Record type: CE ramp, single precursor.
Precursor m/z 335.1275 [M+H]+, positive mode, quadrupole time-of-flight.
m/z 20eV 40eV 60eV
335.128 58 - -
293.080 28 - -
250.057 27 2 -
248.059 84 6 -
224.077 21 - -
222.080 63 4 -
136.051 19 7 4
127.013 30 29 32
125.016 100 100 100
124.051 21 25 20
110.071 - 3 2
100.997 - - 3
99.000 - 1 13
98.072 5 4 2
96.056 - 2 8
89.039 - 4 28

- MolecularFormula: C16H19ClN4O2
- Give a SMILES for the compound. CC(C)N(Cc1cccc(Cl)c1)C(=O)C(=O)Nc1ccn(C)n1
- Compound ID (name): N'-[(3-chlorophenyl)methyl]-N-(1-methyl-1H-pyrazol-3-yl)-N'-(propan-2-yl)ethanediamide
